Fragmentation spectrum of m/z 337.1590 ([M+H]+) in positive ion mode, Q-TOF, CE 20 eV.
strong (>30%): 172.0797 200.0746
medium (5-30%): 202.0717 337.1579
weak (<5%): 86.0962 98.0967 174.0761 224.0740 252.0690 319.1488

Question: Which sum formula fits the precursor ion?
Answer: C17H25N2O3S+
Question: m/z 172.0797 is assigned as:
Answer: C8H14NOS+
Question: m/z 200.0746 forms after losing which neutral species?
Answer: C8H11NO
Question: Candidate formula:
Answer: C17H24N2O3S
Question: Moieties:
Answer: amide; methoxy; thioether; benzene ring; piperidine
Question: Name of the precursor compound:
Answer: N-(2-methoxy-5-methylphenyl)-2-{[2-oxo-2-(piperidin-1-yl)ethyl]sulfanyl}acetamide
Question: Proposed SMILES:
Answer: COc1ccc(C)cc1NC(=O)CSCC(=O)N1CCCCC1
